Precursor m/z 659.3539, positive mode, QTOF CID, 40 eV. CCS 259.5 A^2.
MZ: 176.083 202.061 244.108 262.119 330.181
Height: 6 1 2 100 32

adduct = [2M+H]+
formula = C18H23N3O3
precursor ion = C36H47N6O6+
smiles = CCC(OC1CCCC1)C(=O)Nc1cccc(-c2nnc(C)o2)c1
